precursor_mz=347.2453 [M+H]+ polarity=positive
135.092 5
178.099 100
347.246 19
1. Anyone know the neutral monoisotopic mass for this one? 346.2369
2. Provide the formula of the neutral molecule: C19H30N4O2
3. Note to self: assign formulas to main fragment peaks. 178.099 C9H12N3O+; 135.092 C8H11N2+
4. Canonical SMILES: C1COCCC12CCC(NC(=O)NCc1cnc3n1CCCC3)CC2
5. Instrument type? Bruker timsTOF Pro 2
6. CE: 40 eV
7. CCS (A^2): 197.8
